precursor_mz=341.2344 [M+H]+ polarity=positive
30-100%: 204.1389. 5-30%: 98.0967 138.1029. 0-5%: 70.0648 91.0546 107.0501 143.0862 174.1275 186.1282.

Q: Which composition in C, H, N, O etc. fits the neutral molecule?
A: C20H28N4O
Q: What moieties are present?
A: alcohol; tertiary amine; benzene ring; piperidine
Q: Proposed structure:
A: OCC1(c2ccccc2)CCCN(Cc2nnc3n2CCCCC3)C1
Q: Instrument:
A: Bruker timsTOF Pro 2
Q: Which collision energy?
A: 40 eV
Q: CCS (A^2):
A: 185.7
